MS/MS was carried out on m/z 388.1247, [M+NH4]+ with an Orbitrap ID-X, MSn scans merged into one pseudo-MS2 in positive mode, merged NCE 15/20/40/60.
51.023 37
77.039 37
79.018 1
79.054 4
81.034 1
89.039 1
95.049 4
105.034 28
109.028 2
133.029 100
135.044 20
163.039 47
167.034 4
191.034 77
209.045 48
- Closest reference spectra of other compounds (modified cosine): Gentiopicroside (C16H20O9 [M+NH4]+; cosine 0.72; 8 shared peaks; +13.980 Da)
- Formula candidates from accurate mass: C14H18ClF3N2O4 (+0.4 ppm), C13H10F4N8O (-1.3 ppm), C16H18O10 (+2.4 ppm), C18H15FN4O2S (+2.4 ppm), C11H19ClN4O8 (+4.7 ppm); 71 CHNOPSFCl formulas within 5 ppm
- Identify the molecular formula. C16H18O10
- Molecular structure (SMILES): O=C(O)C=Cc1cc2c(cc1OC1OC(CO)C(O)C(O)C1O)OCO2
- Compound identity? Thyrsifloside
